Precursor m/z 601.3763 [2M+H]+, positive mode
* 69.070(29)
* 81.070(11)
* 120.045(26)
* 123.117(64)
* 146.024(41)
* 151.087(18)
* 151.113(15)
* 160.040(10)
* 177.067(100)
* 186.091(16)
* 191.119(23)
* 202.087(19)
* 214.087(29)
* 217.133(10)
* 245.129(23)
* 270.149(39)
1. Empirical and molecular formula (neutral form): C18H24N2O2
2. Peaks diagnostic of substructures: 69.070 = prenyl cation
3. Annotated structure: N(C)C(=O)c1cccc(NC(=O)C2C(C=C(C)C)C2(C)C)c1
4. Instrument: Bruker timsTOF Pro 2
5. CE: 60 eV
6. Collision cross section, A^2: 251.8
